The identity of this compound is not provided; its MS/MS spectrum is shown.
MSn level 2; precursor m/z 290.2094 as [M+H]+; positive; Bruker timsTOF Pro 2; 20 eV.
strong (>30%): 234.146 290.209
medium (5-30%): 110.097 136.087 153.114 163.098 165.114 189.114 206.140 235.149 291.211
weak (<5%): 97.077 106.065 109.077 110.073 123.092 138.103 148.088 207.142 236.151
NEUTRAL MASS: 289.2015
PRECURSOR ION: C14H24N7+
FRAGMENTS: 234.146 C10H16N7+; 153.114 C7H13N4+; 136.087 C7H10N3+
NEUTRAL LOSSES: C4H8 (butene) to 234.146
FORMULA: C14H23N7
RDBE: 7
GROUPS: secondary amine
SMILES: Cc1nc2n(n1)CC(NCc1cn(C(C)(C)C)nn1)CC2
